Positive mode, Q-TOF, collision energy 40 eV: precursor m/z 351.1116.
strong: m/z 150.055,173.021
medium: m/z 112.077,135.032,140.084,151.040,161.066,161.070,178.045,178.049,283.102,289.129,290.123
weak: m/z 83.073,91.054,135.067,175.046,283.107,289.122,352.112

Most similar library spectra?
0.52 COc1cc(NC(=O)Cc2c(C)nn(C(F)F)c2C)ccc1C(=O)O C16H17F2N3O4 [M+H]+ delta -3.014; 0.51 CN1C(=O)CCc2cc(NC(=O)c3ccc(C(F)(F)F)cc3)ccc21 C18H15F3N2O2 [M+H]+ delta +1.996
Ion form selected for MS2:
[M+Na]+
Exact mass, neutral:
328.1235
Q: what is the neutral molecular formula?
C15H18F2N2O4
Product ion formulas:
173.021 C8H6NaO3+; 150.055 C8H8NO2+; 112.077 C6H10NO+
Count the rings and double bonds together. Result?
7
Known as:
2-(difluoromethoxy)-3-methoxy-N-(2-oxoazepan-3-yl)benzamide
Translate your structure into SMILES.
COc1cccc(C(=O)NC2CCCCNC2=O)c1OC(F)F
